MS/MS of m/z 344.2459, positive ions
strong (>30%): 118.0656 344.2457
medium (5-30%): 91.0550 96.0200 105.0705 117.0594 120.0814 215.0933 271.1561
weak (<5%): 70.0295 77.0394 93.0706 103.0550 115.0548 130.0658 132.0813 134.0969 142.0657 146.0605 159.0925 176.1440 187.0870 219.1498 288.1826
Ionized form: [M+H]+. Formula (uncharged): C19H29N5O. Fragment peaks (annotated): 215.0933 C11H11N4O+, 118.0656 C8H8N+, 105.0705 C8H9+. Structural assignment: CC(C)N(C)Cc1ccccc1CNC(=O)c1cn(C(C)(C)C)nn1. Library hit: 1-tert-butyl-N-[(2-{[methyl(propan-2-yl)amino]methyl}phenyl)methyl]-1H-1,2,3-triazole-4-carboxamide. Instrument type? Bruker timsTOF Pro 2. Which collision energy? 20/40/60 eV combined.
